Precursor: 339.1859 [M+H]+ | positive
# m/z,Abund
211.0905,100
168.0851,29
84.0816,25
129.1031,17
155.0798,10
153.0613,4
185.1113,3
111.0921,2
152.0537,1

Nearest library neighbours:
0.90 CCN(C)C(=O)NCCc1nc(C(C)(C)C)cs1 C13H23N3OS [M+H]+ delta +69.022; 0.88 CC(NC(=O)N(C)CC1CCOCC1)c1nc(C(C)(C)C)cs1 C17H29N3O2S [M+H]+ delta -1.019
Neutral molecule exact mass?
338.1776
Which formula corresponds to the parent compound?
C16H26N4O2S
Annotated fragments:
211.0905 C10H15N2OS+, 168.0851 C9H14NS+, 153.0613 C8H11NS+, 129.1031 C6H13N2O+, 84.0816 C5H10N+
Translate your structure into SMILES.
CC(C)(C)c1csc(CCNC(=O)NC2CCCCNC2=O)n1
Instrument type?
Bruker timsTOF Pro 2
Collision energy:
40 eV
Collision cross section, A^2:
181.9
